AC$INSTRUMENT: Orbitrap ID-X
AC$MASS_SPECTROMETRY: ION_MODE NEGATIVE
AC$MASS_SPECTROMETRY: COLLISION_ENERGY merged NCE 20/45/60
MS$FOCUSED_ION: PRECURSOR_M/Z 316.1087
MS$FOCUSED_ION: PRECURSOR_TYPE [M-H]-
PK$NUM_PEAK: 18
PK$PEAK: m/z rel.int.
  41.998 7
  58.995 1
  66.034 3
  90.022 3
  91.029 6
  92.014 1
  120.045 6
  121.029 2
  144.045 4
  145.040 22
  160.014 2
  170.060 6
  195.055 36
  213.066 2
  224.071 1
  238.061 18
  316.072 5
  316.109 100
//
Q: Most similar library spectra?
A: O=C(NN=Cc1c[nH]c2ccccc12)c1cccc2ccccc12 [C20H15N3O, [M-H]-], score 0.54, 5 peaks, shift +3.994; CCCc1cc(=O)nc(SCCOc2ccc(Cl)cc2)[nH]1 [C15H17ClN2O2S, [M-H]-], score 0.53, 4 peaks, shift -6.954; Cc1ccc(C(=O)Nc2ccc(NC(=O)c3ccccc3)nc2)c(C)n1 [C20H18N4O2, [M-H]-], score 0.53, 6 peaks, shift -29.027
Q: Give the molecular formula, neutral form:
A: C19H15N3O2
Q: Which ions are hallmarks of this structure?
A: 41.998 = cyanate
Q: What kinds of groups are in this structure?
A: amide; benzene ring; pyridine
Q: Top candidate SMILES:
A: N(C(=O)c1ccccc1)c1cccc(NC(=O)c2ccccc2)n1
Q: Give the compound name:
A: N-(6-benzamidopyridin-2-yl)benzamide
